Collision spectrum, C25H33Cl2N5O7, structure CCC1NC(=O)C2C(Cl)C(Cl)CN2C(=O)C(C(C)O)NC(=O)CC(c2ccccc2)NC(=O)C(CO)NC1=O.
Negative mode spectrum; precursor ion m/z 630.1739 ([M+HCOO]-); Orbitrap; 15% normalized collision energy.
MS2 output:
252.0969   46 | 281.1234   191 | 401.1818   43 | 468.1867   999 | 494.2011   73
504.1631   669 | 512.2125   62 | 548.1891   123
